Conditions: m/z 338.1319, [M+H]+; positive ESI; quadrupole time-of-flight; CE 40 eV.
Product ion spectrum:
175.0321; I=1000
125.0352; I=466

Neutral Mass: 337.1238
Formula: C16H17F2N3O3
Rdbe: 9
Smiles: Cn1nc(C(=O)N2CC(C)(C)Oc3ccccc32)cc1OC(F)F
